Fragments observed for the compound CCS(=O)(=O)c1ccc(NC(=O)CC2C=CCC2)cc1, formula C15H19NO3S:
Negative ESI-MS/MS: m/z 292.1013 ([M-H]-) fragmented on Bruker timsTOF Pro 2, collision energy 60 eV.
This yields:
91.0432 1000 C6H5N- | 118.0304 256 C7H4NO- | 131.0372 134 C8H5NO- | 107.0383 111 C6H5NO- | 199.1009 105 C13H13NO- |
134.0253 53 | 147.0321 33
